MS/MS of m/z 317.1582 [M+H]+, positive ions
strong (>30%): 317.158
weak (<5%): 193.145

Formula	C14H19F3N4O
Smiles	C1(c2nc(C3CCCN(C(=O)CCC(F)(F)F)C3)n[nH]2)CC1
Instrument	Orbitrap ID-X
Collision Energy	NCE 20%
